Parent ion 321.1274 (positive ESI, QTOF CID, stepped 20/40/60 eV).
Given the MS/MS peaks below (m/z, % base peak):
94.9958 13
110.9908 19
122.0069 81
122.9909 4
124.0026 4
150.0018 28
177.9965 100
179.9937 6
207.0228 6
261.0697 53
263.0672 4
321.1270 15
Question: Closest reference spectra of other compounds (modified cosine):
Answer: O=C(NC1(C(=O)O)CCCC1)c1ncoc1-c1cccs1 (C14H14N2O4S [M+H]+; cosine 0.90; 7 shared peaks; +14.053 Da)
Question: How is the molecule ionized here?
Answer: [M+H]+
Question: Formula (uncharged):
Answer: C16H20N2O3S
Question: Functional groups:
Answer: amide, piperidine, thiophene
Question: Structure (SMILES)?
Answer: CCCOC1CCCN(C(=O)c2ncoc2-c2cccs2)C1
